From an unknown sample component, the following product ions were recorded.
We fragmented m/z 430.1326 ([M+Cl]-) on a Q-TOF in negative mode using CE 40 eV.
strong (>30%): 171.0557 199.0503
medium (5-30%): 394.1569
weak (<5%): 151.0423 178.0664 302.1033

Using [M+Cl]-, the arithmetic 430.1326 - 34.9694 gives 395.1632 Da for M.
Taking C22H22FN3O3 from the 100 candidates at 10 ppm (-3.3 ppm error, RDBE 13).
Product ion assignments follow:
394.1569 C22H21FN3O3-, loss of hydrogen chloride (ClH)
199.0503 C11H7N2O2-, loss of C11H15ClFNO
171.0557 C10H7N2O-, loss of C12H15ClFNO2
Confirmed: COc1ccc(C2CCCN2C(=O)CCc2nc3ccccc3c(=O)[nH]2)cc1F (C22H22FN3O3).
